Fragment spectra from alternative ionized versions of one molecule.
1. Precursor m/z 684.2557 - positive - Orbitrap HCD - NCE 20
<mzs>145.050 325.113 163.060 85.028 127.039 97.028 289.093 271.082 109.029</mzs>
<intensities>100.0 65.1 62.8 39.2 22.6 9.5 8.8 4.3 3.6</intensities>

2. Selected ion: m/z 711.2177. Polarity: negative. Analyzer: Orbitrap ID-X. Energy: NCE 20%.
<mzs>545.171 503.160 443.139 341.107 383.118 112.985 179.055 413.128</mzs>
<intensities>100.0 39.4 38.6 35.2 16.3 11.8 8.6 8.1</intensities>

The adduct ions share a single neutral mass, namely 666.2219 from 684.2557 as [M+NH4]+, 666.2195 from 711.2177 as [M+HCOO]-.
1. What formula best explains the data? C24H42O21
2. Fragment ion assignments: from the [M+HCOO]- precursor, 545.171 C20H33O17-; 503.160 C18H31O16-; 443.139 C16H27O14-; 383.118 C14H23O12-; 341.107 C12H21O11-
3. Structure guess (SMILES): OCC1OC(OCC2OC(OCC3OC(OCC4OC(O)C(O)C(O)C4O)C(O)C(O)C3O)C(O)C(O)C2O)C(O)C(O)C1O
4. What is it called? Isomaltotetraose
5. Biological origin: Lentinula edodes
